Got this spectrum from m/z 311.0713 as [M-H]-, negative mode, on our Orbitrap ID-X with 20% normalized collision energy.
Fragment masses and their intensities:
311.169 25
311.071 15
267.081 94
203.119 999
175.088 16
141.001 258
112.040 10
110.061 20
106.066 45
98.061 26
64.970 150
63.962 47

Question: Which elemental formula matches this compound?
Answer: C13H16N2O5S
Question: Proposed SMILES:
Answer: CNC(=O)C1CCCN1S(=O)(=O)c1ccccc1C(=O)O
